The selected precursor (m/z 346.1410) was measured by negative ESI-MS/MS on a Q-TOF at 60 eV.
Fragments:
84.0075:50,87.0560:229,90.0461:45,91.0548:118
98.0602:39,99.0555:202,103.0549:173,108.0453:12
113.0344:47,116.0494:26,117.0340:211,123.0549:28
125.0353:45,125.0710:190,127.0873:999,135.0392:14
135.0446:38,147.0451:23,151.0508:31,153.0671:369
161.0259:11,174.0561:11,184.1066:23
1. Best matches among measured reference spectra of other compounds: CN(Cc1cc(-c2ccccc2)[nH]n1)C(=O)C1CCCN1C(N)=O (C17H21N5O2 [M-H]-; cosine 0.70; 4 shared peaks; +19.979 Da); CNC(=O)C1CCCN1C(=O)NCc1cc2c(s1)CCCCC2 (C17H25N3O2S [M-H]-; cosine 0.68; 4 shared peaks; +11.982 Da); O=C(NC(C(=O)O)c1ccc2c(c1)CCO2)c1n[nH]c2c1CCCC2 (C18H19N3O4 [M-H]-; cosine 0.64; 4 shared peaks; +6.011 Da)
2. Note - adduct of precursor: [M-H]-
3. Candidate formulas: C17H21N3O5 (+0.4 ppm), C14H25ClF3NO3 (+2.2 ppm), C11H27Cl2N5O3 (-2.4 ppm); 62 CHNOPSFCl formulas within 10 ppm
4. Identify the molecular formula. C17H21N3O5
5. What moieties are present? carboxylic acid; amide; benzene ring; pyrrolidine
6. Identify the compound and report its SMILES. N(CC(=O)N1CCCC1C(=O)NC)C(=O)Cc1cccc(C(=O)O)c1
